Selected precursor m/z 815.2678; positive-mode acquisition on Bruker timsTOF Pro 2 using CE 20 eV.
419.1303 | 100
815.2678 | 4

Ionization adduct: [2M+Na]+. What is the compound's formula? C21H18F2N4O2.
